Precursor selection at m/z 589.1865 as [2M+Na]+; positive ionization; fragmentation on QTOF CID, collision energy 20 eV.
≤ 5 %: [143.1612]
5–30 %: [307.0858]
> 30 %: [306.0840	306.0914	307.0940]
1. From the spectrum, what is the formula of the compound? C14H18ClNO3
